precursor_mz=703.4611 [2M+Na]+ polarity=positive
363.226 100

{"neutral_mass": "340.2362", "formula": "C18H32N2O4", "fragments": "363.226 C18H32N2NaO4+", "instrument": "Bruker timsTOF Pro 2", "collision_energy": "60 eV", "ccs": "268.2"}
